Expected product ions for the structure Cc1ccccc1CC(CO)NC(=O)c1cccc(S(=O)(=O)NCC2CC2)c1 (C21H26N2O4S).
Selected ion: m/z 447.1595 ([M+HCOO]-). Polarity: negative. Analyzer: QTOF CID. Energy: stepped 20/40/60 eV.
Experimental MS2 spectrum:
|peak_mz|rel_int|
|---:|---:|
|401.155|100|
|253.066|39|
|210.060|16|
|134.028|10|
|295.077|2|
CCS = 205.5
